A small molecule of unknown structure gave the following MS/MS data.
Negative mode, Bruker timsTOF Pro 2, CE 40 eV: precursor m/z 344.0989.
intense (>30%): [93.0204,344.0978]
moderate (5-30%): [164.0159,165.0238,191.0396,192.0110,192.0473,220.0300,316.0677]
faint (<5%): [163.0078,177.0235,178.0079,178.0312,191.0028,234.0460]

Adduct [M-H]- -> M = 344.0989 + 1.0073 = 345.1062 Da
Mass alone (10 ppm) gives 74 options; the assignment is C16H16FN5OS, error +0.6 ppm, RDBE 11.
Annotated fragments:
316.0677 C14H11FN5OS-, loss of ethylene (C2H4)
220.0300 C8H6N5OS-, loss of C8H9F
192.0110 C7H4N4OS-, loss of C9H11FN
177.0235 C7H5N4S-, loss of C9H10FNO
165.0238 C6H5N4S-, loss of C10H10FNO
Compound: CCN(Cc1cccc(F)c1)C(=O)c1sc(-c2nnc[nH]2)nc1C; Formula: C16H16FN5OS
